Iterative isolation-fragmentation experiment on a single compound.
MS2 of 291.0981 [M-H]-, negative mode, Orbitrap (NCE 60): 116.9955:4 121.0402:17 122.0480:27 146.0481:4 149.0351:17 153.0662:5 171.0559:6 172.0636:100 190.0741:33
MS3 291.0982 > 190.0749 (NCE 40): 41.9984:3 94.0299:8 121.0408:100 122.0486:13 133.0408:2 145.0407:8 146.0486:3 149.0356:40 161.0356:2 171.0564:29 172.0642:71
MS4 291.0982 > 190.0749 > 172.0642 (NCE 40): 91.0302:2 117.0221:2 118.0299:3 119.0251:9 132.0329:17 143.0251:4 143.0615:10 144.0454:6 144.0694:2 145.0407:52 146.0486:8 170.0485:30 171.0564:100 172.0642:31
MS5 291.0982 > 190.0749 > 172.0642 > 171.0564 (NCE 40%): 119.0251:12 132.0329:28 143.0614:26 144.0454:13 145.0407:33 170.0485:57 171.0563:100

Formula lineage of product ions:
C14H15N2O5- -(C4H5O3)-> C10H10N2O2- -(H2O)-> C10H8N2O- -(H)-> C10H7N2O-
Question: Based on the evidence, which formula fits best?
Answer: C14H16N2O5
Question: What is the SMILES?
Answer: COc1ccc(NC(C)=O)c(NC(=O)C2CC2C(=O)O)c1
